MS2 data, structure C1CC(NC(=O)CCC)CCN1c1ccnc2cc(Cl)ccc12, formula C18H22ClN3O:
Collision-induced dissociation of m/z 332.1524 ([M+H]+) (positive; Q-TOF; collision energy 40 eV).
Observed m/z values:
154.1229 22
156.0694 6
179.0373 36
191.0374 100
205.0536 9
245.0843 35
262.1108 13
332.1526 57
CCS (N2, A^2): 182.5
